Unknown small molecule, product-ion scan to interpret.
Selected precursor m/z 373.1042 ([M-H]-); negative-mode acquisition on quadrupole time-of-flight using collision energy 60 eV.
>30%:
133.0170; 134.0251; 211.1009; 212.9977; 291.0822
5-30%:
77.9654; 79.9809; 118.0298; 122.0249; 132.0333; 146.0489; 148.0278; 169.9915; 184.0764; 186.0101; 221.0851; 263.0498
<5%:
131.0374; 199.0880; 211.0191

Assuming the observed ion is [M-H]-, M is 373.1042 + 1.0073 = 374.1115 Da.
Formula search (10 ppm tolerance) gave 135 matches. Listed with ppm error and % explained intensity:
C14H14F4N6O2 +0.1 ppm, 86%
C16H20F2N2O4S +0.8 ppm, 99%
C9H20F2N8O2S2 -1.1 ppm, 93%
C11H18N8O5S -1.6 ppm, 100%
C9H15ClF4N10 +2.4 ppm, 91%
Coverage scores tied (C16H20F2N2O4S, C11H18N8O5S); formula set to C16H20F2N2O4S (+0.8 ppm, RDBE 7).
Fragment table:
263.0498 C12H11N2O3S-, loss of C4H8F2O
212.9977 C7H5N2O4S-, loss of C9H14F2
186.0101 C6H6N2O3S-, loss of C10H13F2O
169.9915 C6H4NO3S-, loss of C10H15F2NO
118.0298 C7H4NO-, loss of C9H15F2NO3S
79.9809 H2NO2S-, loss of C16H17F2NO2
77.9654 NO2S-, loss of C16H19F2NO2
Spectrum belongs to 2-{7,7-difluorobicyclo[4.1.0]heptan-1-yl}-N-(2-methoxy-5-sulfamoylphenyl)acetamide (C16H20F2N2O4S); structure given as COc1ccc(S(N)(=O)=O)cc1NC(=O)CC12CCCCC1C2(F)F.
